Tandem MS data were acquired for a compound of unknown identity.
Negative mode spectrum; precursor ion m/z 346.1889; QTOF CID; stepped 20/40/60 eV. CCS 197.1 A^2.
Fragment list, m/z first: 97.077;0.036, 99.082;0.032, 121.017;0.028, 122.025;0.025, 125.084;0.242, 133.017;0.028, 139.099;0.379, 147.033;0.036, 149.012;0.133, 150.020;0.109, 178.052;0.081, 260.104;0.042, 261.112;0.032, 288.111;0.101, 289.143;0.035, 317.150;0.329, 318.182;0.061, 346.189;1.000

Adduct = [M-H]-
Formula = C17H25N5O3
Smiles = c1(OCC)cc(NC(=O)Cn2nnnc2C(C)(C)C)ccc1OCC
